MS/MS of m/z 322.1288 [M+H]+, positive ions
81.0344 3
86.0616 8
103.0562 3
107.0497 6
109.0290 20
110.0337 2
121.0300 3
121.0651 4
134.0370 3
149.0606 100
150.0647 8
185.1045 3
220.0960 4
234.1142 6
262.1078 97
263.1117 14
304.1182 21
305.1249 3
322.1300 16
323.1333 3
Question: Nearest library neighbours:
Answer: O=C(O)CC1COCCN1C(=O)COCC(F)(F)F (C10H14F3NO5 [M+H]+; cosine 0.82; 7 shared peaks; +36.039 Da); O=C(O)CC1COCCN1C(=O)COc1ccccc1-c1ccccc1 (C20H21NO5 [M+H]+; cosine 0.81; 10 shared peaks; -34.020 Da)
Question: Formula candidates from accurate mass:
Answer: C12H16ClN9 (-0.6 ppm), C16H19NO6 (+0.9 ppm), C12H23F4NS2 (+2.2 ppm), C10H17F2N7OS (+9.9 ppm); 47 CHNOPSFCl formulas within 10 ppm
Question: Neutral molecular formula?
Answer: C16H19NO6
Question: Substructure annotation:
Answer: carboxylic acid; amide; benzene ring; morpholine
Question: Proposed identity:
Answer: 2-[4-(3-methyl-2,3-dihydro-1,4-benzodioxine-2-carbonyl)morpholin-3-yl]acetic acid
Question: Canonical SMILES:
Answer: O=C(O)CC1COCCN1C(=O)C1Oc2ccccc2OC1C
Question: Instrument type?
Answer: Bruker timsTOF Pro 2
Question: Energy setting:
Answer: 20/40/60 eV combined
Question: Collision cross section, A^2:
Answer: 168.8
